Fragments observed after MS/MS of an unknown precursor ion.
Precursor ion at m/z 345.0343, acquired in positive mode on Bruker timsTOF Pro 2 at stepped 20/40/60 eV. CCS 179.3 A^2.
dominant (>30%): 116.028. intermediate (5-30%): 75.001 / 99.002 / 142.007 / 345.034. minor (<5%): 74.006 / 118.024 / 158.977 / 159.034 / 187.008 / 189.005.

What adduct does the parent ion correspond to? [M+H]+
Neutral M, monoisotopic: 344.0265
State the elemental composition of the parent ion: C13H15Cl2N4OS+
Major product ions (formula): 159.034 C4H7N4OS+, 142.007 C4H4N3OS+, 116.028 C3H6N3S+, 99.002 C3H3N2S+
Q: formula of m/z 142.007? C4H4N3OS+
Single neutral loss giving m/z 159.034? C9H8Cl2
Based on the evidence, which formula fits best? C13H14Cl2N4OS
What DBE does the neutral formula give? 8
Present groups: urea, benzene ring, aryl chloride
Can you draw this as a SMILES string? Cc1nnc(NC(=O)NC(C)(C)c2ccc(Cl)c(Cl)c2)s1
